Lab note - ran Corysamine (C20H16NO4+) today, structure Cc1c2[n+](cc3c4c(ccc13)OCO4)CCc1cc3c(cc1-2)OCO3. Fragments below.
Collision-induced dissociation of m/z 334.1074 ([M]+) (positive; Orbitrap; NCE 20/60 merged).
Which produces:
261.078 3 C17H11NO2+
263.094 4 C17H13NO2+
276.102 8 C18H14NO2+
291.089 12 C18H13NO3+
304.097 8 C19H14NO3+
306.112 16 C19H16NO3+
332.092 5
334.107 100 C20H16NO4+
